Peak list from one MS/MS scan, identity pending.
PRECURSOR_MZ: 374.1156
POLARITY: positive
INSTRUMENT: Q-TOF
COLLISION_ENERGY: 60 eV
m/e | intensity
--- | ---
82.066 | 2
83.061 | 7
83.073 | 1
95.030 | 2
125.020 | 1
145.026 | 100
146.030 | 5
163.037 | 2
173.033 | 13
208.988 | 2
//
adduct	[M+H]+
neutral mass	373.1072
precursor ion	C16H19F3N3O2S+
formula	C16H18F3N3O2S
groups	sulfonamide, benzene ring, piperidine, imidazole, trifluoromethyl
smiles	Cc1cncn1C1CCN(S(=O)(=O)c2ccc(C(F)(F)F)cc2)CC1
